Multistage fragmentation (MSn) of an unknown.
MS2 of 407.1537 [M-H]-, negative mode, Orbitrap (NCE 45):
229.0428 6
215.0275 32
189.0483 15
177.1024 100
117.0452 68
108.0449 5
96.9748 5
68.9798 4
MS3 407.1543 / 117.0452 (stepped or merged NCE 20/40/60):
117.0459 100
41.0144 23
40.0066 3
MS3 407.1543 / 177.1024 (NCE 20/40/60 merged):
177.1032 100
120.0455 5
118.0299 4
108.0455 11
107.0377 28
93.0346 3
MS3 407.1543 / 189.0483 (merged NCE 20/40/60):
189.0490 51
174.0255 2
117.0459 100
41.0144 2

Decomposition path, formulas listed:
C22H23N4O2S-, minus C12H10N2OS gives C10H13N2O-
C22H23N4O2S-, minus C12H14N2O2 gives C10H9N2S-
- Best-fit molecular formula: C22H24N4O2S
- Structure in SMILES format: COc1ccccc1N1CCN(C(=O)Cc2csc(Nc3ccccc3)n2)CC1
